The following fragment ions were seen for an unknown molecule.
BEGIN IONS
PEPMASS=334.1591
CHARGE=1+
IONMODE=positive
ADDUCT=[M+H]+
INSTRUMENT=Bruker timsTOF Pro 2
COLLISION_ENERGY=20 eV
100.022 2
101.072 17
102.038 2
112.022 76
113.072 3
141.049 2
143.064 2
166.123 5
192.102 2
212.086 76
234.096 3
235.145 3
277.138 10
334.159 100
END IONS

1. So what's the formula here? C17H23N3O2S
2. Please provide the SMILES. Cc1cccc(C)c1OCCNC(=O)N(C)Cc1scnc1C
3. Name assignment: 1-[2-(2,6-dimethylphenoxy)ethyl]-3-methyl-3-[(4-methyl-1,3-thiazol-5-yl)methyl]urea
